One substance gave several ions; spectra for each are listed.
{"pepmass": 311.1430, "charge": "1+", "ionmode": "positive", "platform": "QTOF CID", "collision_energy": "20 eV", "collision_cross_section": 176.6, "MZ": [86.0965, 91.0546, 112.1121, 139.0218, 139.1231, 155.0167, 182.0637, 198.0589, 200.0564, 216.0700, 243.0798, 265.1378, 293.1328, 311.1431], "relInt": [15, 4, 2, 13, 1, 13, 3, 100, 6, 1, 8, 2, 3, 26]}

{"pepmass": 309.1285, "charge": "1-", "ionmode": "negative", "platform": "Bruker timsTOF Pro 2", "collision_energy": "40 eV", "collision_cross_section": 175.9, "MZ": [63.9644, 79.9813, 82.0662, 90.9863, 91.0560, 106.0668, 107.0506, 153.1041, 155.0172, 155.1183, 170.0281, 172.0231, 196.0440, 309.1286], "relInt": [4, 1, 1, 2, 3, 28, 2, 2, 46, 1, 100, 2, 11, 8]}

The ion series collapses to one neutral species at 310.1357 from 311.1430 as [M+H]+, 310.1358 from 309.1285 as [M-H]-.
1. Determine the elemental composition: C15H22N2O3S
2. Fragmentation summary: from the [M-H]- precursor, 196.0440 C9H10NO2S-; 170.0281 C7H8NO2S-; 155.0172 C7H7O2S-; 106.0668 C7H8N-; 63.9644 O2S-
3. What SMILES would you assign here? O=S(=O)(NC(C)C(=O)NC1CCCC1)c1cccc(C)c1
